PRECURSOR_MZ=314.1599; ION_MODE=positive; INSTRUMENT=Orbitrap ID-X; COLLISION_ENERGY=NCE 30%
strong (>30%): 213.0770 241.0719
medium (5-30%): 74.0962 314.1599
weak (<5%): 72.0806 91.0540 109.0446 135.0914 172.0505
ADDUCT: [M+H]+
NEUTRAL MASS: 313.1539
PRECURSOR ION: C16H20N5O2+
FRAGMENTS: 241.0719 C12H9N4O2+, 213.0770 C11H9N4O+, 74.0962 C4H12N+
NEUTRAL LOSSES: C4H11N (diethylamine) to 241.0719
FORMULA: C16H19N5O2
RDBE: 10
GROUPS: amide; benzene ring
SMILES: CCN(CC)C(=O)Cn1c(=O)c2nnc(C)n2c2ccccc21
